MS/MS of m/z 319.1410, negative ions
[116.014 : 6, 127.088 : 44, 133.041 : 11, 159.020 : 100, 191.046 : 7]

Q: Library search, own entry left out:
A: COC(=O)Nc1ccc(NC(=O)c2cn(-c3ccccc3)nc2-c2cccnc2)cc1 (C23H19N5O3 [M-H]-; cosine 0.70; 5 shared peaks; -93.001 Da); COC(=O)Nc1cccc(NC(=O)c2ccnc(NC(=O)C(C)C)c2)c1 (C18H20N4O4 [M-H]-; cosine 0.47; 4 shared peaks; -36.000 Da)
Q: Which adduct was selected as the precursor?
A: [M-H]-
Q: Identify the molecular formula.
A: C15H20N4O4
Q: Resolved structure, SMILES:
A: N1(C(=O)Nc2cccc(CC(=O)OC)n2)CCCC(C(N)=O)C1
Q: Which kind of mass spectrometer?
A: Bruker timsTOF Pro 2
Q: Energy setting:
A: 40 eV
Q: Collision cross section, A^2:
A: 200.2
